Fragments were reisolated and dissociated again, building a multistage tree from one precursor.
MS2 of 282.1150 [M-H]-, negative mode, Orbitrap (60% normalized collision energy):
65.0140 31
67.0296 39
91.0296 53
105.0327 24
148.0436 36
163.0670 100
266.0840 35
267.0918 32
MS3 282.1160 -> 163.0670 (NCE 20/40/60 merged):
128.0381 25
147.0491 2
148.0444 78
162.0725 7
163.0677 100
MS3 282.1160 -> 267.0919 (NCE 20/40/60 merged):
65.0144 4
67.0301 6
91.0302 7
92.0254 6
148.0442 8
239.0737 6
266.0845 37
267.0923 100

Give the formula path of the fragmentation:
C15H13FN5- -(CH3)-> C14H10FN5-
Which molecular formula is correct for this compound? C15H14FN5. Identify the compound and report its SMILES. CCc1cc(Nc2cc(-n3ccnc3)ncn2)ccc1F.
